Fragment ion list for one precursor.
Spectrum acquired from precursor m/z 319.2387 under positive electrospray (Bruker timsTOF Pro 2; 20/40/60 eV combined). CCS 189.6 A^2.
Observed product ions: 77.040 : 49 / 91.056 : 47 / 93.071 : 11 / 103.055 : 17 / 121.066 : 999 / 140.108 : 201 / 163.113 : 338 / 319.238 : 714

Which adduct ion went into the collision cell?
[M+H]+
What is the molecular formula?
C19H30N2O2
Suggested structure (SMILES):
C1CC(C(=O)NCc2ccc(OCCC)cc2C)CC(C)N1C
Compound:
(2S,4S)-1,2-dimethyl-N-[(2-methyl-4-propoxyphenyl)methyl]piperidine-4-carboxamide
